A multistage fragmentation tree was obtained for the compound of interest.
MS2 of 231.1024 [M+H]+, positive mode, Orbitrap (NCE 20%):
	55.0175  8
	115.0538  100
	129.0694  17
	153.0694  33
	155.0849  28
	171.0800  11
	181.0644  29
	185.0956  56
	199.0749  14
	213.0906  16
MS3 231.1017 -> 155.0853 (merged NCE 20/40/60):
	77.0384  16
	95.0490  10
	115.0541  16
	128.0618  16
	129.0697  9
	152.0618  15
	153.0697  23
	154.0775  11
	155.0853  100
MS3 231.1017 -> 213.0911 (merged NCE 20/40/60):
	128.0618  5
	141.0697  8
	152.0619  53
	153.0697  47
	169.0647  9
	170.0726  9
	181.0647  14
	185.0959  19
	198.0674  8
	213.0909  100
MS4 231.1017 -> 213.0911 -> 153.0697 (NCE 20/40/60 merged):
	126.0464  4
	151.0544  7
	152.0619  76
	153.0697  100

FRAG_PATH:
C14H15O3+ -(C2H4O3)-> C12H11+
C14H15O3+ -(H2O)-> C14H13O2+ -(C2H4O2)-> C12H9+
Formula	C14H14O3
Class	Phenylpropanoids and polyketides / Kavalactones
Name	Kawain
Smiles	COC1=CC(=O)OC(C=Cc2ccccc2)C1
Main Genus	Piper
